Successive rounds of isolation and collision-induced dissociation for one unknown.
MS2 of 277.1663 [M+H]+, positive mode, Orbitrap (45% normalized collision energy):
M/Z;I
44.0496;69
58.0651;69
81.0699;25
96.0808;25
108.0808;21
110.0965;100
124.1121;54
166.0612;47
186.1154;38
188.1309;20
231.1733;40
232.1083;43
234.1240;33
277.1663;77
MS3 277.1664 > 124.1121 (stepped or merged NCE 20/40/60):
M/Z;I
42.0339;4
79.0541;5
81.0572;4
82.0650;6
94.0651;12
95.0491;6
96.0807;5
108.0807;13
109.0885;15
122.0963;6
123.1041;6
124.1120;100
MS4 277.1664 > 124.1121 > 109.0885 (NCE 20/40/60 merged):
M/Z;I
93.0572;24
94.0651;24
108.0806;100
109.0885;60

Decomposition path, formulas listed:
C14H21N4O2+ -(C6H7N3O2)-> C8H14N+ -(CH3)-> C7H11N+
So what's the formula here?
C14H20N4O2
Molecular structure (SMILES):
Cc1nc(N2CC3CCN(C)CC3C2)ccc1[N+](=O)[O-]
